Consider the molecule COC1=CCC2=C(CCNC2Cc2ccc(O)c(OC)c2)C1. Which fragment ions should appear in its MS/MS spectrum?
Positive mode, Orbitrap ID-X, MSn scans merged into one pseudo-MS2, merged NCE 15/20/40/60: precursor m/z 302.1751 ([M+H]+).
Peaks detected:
(65.038,15) | (91.054,42) | (119.049,14) | (123.080,15) | (137.060,61) | (151.075,31) | (152.062,17) | (162.091,13)
(164.107,47) | (165.070,15) | (253.122,13) | (273.148,40) | (285.148,54) | (302.175,100)
